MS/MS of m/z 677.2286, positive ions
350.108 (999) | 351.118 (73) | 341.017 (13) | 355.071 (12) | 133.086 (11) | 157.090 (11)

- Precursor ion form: [2M+Na]+
- Monoisotopic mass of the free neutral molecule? 327.1195
- MolecularFormula: C15H16F3N3O2
- MS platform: Bruker timsTOF Pro 2
- Collision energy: 40 eV
- Collision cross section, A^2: 256.3
